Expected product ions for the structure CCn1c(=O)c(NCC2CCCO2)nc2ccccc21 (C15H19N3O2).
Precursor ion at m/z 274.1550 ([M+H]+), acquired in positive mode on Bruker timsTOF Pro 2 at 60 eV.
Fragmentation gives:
high (above 30% of base peak) | 162.067 [C8H8N3O+],144.056 [C8H6N3+],119.061 [C7H7N2+],117.045 [C7H5N2+],90.035
mid (5-30%) | 186.067 [C10H8N3O+],174.067 [C9H8N3O+],147.056 [C8H7N2O+],129.045 [C8H5N2+],102.034,92.050
CCS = 162.4
